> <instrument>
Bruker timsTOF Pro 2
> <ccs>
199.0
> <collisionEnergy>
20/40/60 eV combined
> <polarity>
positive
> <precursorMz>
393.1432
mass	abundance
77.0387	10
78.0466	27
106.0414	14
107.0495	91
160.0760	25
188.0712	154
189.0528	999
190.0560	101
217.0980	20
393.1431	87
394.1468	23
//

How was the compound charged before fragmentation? [M+H]+
Computed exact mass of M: 392.1348
Which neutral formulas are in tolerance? C16H21N6O4P (-0.7 ppm), C20H19F3N2O3 (+2.9 ppm), C13H22FN6O5P (-3.6 ppm); 147 CHNOPSFCl formulas within 10 ppm
Assigned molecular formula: C20H19F3N2O3
What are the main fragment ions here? 189.0528 C9H8F3O+; 107.0495 C7H7O+
Anyone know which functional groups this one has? amide; lactam; benzene ring; trifluoromethyl
Proposed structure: O=C(NCc1ccc(OCC(F)(F)F)cc1)c1cccc(N2CCCC2=O)c1
